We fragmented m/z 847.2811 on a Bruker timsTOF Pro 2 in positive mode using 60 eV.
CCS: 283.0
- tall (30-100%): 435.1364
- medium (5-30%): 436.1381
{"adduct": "[2M+Na]+", "neutral_mass": "412.1457", "formula": "C22H24N2O4S", "precursor_ion": "C44H48N4NaO8S2+", "rdbe": "12"}
